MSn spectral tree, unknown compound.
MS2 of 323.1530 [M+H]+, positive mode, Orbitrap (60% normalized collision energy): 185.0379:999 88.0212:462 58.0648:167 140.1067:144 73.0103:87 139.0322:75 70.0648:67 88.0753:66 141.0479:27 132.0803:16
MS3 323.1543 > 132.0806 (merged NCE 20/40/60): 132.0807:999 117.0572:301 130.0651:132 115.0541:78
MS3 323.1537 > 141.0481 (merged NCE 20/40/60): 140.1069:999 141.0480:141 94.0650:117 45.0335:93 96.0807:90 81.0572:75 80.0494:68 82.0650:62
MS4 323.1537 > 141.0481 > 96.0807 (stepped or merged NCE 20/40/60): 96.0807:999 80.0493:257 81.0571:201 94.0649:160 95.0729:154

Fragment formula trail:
C15H23N4O2S+ -(C9H14N2O2)-> C6H9N2S+
From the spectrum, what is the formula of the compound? C15H22N4O2S. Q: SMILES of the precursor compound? CN1CCOC2CCN(C(=O)c3csc(NC4CC4)n3)CC21.
